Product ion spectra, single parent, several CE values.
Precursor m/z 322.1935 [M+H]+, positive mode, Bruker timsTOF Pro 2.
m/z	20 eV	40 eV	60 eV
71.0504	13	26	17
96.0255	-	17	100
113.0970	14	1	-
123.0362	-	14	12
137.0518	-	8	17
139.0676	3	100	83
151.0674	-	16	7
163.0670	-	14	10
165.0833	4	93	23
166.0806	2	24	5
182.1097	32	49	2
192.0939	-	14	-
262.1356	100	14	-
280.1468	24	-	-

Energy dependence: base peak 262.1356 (C14H17FN3O+) at low CE -> 96.0255 (C5H3FN+) at high CE.
FRAGMENTS	280.1468 C14H19FN3O2+, 262.1356 C14H17FN3O+, 192.0939 C10H11FN3+, 182.1097 C9H13FN3+, 166.0806 C8H9FN3+, 165.0833 C9H10FN2+, 163.0670 C9H8FN2+, 151.0674 C8H8FN2+
FORMULA	C17H24FN3O2
SMILES	CC(C)OC1(C(=O)N2CCN(c3cccc(F)n3)CC2)CCC1
